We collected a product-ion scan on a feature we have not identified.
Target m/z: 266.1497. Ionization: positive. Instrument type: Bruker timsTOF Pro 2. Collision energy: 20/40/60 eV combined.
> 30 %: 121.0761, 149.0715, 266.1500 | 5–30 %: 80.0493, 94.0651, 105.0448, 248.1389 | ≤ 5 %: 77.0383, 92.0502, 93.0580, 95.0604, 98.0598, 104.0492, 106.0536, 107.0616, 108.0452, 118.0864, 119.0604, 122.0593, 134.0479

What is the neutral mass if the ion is [M+H]+? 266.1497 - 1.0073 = 265.1424 Da.
10 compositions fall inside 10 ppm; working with C13H19N3O3 (-0.8 ppm; RDBE 6).
Reading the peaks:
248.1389 C13H18N3O2+, loss of water (H2O)
149.0715 C8H9N2O+, loss of C5H11NO2
121.0761 C7H9N2+, loss of C6H11NO3
106.0536 C6H6N2+, loss of C7H14NO3
105.0448 C6H5N2+, loss of C7H15NO3
94.0651 C6H8N+, loss of C7H12N2O3
80.0493 C5H6N+, loss of C8H14N2O3
Portions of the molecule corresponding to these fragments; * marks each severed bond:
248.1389 *C1COCC1N(C)C(=O)C1CC1c1cnn(C)c1
149.0715 *C(=O)C1CC1c1cnn(C)c1
121.0761 *C1CC1c1cnn(C)c1
106.0536 *C1CC1c1cnn(*)c1
The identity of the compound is CN(C(=O)C1CC1c1cnn(C)c1)C1COCC1O, formula C13H19N3O3.
Because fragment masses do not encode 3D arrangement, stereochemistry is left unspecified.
